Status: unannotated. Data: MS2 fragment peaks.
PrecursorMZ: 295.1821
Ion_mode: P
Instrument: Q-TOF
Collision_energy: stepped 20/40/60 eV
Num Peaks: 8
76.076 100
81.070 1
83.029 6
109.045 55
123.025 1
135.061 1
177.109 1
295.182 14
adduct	[M+H]+
neutral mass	294.1744
precursor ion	C16H24FN2O2+
formula	C16H23FN2O2
rdbe	6
groups	alcohol, urea, benzene ring, aryl fluoride
smiles	CC(CO)NC(=O)NCC1(c2ccc(F)cc2)CCCC1
name	1-{[1-(4-fluorophenyl)cyclopentyl]methyl}-3-(1-hydroxypropan-2-yl)urea
